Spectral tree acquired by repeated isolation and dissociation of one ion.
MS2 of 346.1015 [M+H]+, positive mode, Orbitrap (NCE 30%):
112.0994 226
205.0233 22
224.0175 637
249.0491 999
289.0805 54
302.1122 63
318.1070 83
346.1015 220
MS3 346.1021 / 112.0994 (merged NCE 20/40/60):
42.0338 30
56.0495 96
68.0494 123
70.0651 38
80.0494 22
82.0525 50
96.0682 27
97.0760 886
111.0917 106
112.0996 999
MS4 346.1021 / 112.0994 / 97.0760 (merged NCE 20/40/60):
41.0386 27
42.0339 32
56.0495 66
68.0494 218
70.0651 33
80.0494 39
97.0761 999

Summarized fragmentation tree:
C17H17FN3O2S+, minus C11H5FNO2S gives C6H12N2+, minus CH3 gives C5H9N2+
Formula	C17H16FN3O2S
Smiles	C1C(=O)N(C2CC2)CCN1C(=O)c1csc(-c2ccc(F)cc2)n1
